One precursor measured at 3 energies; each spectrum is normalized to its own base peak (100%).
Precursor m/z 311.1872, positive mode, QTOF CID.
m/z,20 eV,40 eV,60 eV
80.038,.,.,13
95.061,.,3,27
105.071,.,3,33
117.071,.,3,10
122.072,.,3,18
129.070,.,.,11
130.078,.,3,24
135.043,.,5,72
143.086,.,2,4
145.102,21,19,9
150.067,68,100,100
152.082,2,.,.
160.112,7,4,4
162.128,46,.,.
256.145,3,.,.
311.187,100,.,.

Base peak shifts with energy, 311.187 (C18H23N4O+) first, then 150.067 (C7H8N3O+) at the top of the ramp.
1. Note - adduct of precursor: [M+H]+
2. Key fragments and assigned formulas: 162.128 C11H16N+; 150.067 C7H8N3O+; 145.102 C11H13+; 135.043 C6H5N3O+; 130.078 C10H10+; 129.070 C10H9+; 122.072 C6H8N3+; 105.071 C8H9+
3. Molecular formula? C18H22N4O
4. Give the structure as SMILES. c1(CC)ncc(NC(=O)N2CCCC2c2cccc(C)c2)cn1
5. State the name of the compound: N-(2-ethylpyrimidin-5-yl)-2-(3-methylphenyl)pyrrolidine-1-carboxamide
